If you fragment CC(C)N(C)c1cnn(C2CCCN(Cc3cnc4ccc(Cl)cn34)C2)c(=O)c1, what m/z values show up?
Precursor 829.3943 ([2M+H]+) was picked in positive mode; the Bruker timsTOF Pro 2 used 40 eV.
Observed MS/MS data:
peak_list = [(96.081, 3, "C6H10N+"), (249.170, 5, "C13H21N4O+"), (263.187, 15, "C14H23N4O+"), (415.201, 100, "C21H28ClN6O+")]
